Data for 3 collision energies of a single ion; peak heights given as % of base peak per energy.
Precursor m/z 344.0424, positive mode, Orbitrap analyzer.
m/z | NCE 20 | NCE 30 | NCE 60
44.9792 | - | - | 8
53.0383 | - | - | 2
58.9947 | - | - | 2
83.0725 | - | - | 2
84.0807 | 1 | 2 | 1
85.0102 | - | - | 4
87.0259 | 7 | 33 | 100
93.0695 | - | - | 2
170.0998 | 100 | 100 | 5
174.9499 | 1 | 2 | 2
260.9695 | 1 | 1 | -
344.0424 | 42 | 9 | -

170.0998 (C9H16NS+) dominates at low energy and 87.0259 (C4H7S+) at high energy.
1. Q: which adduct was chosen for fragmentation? [M+H]+
2. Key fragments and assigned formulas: 170.0998 C9H16NS+, 87.0259 C4H7S+
3. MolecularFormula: C13H18BrN3OS
4. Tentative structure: Brc1cnc(OC2CCN(C3CCSC3)CC2)nc1
